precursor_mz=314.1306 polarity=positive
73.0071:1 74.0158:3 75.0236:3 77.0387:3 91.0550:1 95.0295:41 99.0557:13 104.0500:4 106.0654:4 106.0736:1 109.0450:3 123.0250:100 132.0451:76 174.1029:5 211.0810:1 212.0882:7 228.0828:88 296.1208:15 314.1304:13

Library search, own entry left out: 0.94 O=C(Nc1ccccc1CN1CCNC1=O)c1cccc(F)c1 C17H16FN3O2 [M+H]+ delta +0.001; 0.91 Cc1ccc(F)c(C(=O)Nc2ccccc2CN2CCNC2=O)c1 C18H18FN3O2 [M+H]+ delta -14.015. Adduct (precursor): [M+H]+. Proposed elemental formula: C17H16FN3O2. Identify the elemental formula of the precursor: C17H17FN3O2+. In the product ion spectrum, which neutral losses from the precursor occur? H2O (water) to 296.1208. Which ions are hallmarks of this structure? 109.0450 = fluorobenzyl, 77.0387 = phenyl. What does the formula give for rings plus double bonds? 11. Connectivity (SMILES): O=C(Nc1ccccc1CN1CCNC1=O)c1ccc(F)cc1. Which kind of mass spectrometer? Bruker timsTOF Pro 2. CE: stepped 20/40/60 eV. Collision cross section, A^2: 170.1.
